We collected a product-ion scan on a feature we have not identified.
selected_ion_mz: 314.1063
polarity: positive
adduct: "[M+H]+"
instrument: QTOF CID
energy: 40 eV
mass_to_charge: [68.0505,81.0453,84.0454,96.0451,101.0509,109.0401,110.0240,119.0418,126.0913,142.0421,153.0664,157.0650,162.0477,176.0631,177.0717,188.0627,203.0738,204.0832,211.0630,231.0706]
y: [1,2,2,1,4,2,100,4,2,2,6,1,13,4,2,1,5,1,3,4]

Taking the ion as [M+H]+, the neutral mass is 314.1063 - 1.0073 = 313.0990 Da.
Mass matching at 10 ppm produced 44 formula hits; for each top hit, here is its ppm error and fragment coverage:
C13H17FN3O3P -0.4 ppm, 100%
C12H13F2N5O3 +1.2 ppm, 100%
C7H14ClF2N9O +3.9 ppm, 100%
C15H12FN5O2 +4.9 ppm, 100%
C10H12F5N5O +9.0 ppm, 100%
Tie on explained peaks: C12H13F2N5O3 vs C15H12FN5O2. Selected C12H13F2N5O3 at +1.2 ppm, RDBE 8.
Fragments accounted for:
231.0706 C8H9F2N4O2+, loss of C4H5NO
203.0738 C7H9F2N4O+, loss of C5H5NO2
176.0631 C6H8F2N3O+, loss of C6H6N2O2
162.0477 C5H6F2N3O+, loss of C7H8N2O2
153.0664 C7H9N2O2+, loss of C5H5F2N3O
110.0240 C5H4NO2+, loss of C7H10F2N4O
Fragments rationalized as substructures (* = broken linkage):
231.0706 *C(=O)N1CCn2c(nn(CC(F)F)c2=O)C1
203.0738 *N1CCn2c(nn(CC(F)F)c2=O)C1
110.0240 *C(=O)c1cc(C)on1
These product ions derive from Cc1cc(C(=O)N2CCn3c(nn(CC(F)F)c3=O)C2)no1, molecular formula C12H13F2N5O3.
